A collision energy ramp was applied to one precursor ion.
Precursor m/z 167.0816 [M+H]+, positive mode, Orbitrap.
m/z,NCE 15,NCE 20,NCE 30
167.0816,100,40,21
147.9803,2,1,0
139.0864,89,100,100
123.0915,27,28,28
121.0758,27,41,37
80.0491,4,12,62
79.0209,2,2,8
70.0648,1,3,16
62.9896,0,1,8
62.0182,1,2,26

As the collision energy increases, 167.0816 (C8H11N2O2+) gives way to 139.0864 (C7H11N2O+) as the dominant ion.
Which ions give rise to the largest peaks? 139.0864 C7H11N2O+, 123.0915 C7H11N2+, 121.0758 C7H9N2+
Which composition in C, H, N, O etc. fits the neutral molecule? C8H10N2O2
Putative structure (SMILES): Cc1nc(C)c(C(=O)O)nc1C
